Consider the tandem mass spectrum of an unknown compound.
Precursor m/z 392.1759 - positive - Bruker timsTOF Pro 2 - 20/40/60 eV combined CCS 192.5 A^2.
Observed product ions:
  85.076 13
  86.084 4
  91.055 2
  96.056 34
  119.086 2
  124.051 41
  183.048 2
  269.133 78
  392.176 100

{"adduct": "[M+H]+", "formula": "C18H25N5O3S", "smiles": "CCCc1ccc(S(=O)(=O)N2CCN(C(=O)CCc3nnc[nH]3)CC2)cc1"}
